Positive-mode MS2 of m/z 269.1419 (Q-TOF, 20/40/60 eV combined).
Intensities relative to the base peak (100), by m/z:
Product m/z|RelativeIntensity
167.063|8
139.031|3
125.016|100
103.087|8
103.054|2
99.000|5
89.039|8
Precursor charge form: [M+H]+
Neutral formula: C14H21ClN2O
Notes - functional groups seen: amide; primary amine; benzene ring; aryl chloride
Identify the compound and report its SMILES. CC(N)C(=O)N(C)C(c1ccccc1Cl)C(C)C
